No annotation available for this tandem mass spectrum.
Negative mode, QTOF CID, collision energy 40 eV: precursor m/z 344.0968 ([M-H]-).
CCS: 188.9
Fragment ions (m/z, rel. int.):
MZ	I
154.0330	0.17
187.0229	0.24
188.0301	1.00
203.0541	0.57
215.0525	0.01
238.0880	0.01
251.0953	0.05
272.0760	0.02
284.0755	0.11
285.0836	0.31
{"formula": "C18H19NO4S", "groups": "carboxylic acid, amide, methoxy, benzene ring, pyrrolidine, thiophene", "smiles": "c1(-c2cc(C(=O)N3CCCC3C(=O)O)sc2C)ccc(OC)cc1"}
